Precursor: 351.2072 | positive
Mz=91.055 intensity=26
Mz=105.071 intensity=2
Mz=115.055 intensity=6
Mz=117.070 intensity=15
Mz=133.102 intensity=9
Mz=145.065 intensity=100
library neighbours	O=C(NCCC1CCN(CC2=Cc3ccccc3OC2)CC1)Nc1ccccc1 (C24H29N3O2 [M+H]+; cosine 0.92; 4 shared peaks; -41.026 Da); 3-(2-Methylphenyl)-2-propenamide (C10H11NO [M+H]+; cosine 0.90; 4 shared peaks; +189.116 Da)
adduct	[M+H]+
formula	C22H26N2O2
smiles	CC(NC(=O)CNC(=O)c1ccc2c(c1)CCC2)C(C)c1ccccc1
instrument	Bruker timsTOF Pro 2
collision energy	40 eV
ccs	274.8
